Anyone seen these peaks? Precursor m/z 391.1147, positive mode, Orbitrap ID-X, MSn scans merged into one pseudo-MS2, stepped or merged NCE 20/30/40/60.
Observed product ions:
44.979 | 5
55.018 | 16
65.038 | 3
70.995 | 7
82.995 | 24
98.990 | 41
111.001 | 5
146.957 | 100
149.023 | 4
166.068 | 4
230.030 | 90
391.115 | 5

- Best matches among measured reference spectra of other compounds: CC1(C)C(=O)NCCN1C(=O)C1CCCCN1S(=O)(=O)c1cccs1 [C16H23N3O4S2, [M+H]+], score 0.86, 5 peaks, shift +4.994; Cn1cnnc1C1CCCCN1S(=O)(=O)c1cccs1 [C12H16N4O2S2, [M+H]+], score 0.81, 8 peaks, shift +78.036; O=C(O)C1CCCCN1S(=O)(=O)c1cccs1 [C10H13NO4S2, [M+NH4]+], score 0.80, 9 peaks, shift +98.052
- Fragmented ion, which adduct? [M+H]+
- Which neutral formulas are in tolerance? C15H19FN2O9 (-0.1 ppm), C19H22N2O3S2 (+0.6 ppm), C9H20F5N4O5P (-4.4 ppm); 86 CHNOPSFCl formulas within 5 ppm
- Molecular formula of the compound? C19H22N2O3S2
- SMILES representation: O=C(C1CCCCN1S(=O)(=O)c1cccs1)N1CCc2ccccc2C1
